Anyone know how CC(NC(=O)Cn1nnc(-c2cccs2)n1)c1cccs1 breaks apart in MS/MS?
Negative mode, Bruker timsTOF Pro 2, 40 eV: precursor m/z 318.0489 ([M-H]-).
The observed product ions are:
**Tall, over 30%** 82.997 [C4H3S-]; 94.996 [C5H3S-]; 107.992 [C5H2NS-]; 123.002; 151.009 [C5H3N4S-]
**Medium, 5 to 30%** 74.004; 80.980 [C4HS-]
**Short, up to 5%** 74.007; 110.009
